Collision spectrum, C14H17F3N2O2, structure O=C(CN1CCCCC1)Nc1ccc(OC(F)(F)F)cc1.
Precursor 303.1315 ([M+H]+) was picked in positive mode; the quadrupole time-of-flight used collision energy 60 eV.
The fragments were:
mass_to_charge: [98.0966,96.0813,70.0653,69.0701]
i: [100,4,14,3]
ion: ["C6H12N+","C6H10N+","C4H8N+","C5H9+"]
